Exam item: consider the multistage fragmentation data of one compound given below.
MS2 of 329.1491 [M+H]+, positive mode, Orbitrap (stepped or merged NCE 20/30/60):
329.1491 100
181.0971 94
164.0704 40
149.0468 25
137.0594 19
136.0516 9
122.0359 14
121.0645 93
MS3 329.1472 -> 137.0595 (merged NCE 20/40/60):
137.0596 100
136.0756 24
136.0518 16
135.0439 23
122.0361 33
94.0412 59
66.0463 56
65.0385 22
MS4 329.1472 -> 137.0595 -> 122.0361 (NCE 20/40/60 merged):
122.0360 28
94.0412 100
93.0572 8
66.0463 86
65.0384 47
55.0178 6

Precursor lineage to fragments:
C18H21N2O4+ -(C10H12N2O2)-> C8H9O2+ -(CH3)-> C7H6O2+
Q: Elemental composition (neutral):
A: C18H20N2O4
Q: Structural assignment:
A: c1ccc(OC)c(OC)c1C=NNC(=O)Cc1ccc(OC)cc1
